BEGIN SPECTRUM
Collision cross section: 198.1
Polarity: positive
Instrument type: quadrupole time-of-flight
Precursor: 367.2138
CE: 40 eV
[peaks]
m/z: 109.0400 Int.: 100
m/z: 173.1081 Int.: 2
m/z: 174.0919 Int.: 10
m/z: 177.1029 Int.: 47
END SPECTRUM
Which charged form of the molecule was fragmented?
[M+H]+
Which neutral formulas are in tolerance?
C21H26N4O2 (+2.6 ppm), C15H28F2N4O4 (-3.7 ppm), C17H22N10 (+9.9 ppm); 41 CHNOPSFCl formulas within 10 ppm
MolecularFormula:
C21H26N4O2
Anyone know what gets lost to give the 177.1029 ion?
C11H14N2O
Any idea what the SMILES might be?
Cc1c(C(=O)NCCN2CCc3ccccc3C2=O)cnn1C1CCCC1
